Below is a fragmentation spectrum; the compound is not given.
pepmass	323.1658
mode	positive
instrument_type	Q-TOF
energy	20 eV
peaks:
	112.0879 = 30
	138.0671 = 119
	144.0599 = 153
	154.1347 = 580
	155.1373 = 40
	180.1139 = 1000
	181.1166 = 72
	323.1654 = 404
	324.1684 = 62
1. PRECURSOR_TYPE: [M+H]+
2. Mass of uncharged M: 322.1576
3. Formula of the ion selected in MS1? C14H23N6OS+
4. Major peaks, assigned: 180.1139 C9H14N3O+; 154.1347 C8H16N3+; 144.0599 C5H10N3S+; 138.0671 C6H8N3O+; 112.0879 C5H10N3+
5. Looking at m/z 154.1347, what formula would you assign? C8H16N3+
6. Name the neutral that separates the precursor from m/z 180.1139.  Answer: C5H9N3S
7. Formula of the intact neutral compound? C14H22N6OS
8. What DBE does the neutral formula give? 7
9. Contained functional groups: urea, pyrazole
10. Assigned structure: Cc1nn(C(C)C)c(C)c1NC(=O)Nc1nnc(C(C)C)s1
